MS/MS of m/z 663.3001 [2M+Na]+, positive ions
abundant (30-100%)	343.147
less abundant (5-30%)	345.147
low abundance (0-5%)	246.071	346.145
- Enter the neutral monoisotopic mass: 320.1558
- Empirical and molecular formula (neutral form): C17H24N2O2S
- Instrument: Bruker timsTOF Pro 2
- Collision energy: stepped 20/40/60 eV
- CCS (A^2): 244.1
